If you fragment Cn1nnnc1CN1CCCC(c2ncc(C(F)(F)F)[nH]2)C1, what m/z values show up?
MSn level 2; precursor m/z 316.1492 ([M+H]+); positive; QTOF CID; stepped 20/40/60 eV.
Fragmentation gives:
-----
96.0812 (6)
143.0420 (13)
163.0486 (27)
169.0580 (3)
189.0642 (7)
232.1073 (100)
316.1495 (7)
-----
